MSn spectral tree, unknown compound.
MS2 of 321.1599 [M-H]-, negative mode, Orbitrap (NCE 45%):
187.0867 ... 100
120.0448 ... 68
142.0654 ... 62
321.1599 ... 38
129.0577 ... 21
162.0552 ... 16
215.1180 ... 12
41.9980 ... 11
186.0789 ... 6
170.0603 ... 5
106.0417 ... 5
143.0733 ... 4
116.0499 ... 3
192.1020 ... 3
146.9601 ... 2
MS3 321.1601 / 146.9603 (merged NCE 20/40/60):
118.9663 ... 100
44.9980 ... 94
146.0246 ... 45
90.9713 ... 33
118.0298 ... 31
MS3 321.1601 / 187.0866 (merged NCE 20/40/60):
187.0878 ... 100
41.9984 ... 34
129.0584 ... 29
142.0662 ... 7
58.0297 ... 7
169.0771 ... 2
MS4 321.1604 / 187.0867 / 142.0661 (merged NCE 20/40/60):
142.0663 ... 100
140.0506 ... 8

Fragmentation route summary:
C20H21N2O2-, minus C9H10O gives C11H11N2O-, minus CH3NO gives C10H8N-
1. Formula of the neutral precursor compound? C20H22N2O2
2. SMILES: CCOc1ccc(CNC(=O)CCc2cccc3[nH]ccc23)cc1
3. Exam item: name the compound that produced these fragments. N-[(4-ETHOXYPHENYL)METHYL]-3-(1H-INDOL-4-YL)PROPANAMIDE
